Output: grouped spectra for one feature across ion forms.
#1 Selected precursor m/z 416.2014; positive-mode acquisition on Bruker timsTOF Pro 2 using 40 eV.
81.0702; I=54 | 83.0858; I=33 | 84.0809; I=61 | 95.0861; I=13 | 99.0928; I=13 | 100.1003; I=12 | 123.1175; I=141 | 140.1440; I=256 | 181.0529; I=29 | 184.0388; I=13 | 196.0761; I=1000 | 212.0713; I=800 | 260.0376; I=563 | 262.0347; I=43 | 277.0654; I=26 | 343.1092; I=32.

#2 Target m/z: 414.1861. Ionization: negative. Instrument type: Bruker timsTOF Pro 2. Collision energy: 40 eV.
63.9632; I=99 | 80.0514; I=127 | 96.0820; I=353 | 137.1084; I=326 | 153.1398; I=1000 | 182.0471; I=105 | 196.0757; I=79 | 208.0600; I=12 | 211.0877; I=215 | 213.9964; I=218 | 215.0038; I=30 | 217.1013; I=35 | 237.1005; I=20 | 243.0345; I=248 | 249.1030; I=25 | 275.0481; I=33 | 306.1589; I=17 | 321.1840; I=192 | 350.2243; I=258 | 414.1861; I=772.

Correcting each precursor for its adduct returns 415.1941 from 416.2014 as [M+H]+, 415.1934 from 414.1861 as [M-H]-.
1. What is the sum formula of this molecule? C22H29N3O3S
2. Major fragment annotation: from the [M+H]+ precursor, 260.0376 C13H10NO3S+; 196.0761 C13H10NO+; 140.1440 C9H18N+; 123.1175 C9H15+; 84.0809 C5H10N+
3. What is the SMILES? CCN1C(=O)c2cccc3c(S(=O)(=O)NC4CC(C)(C)NC(C)(C)C4)ccc1c23
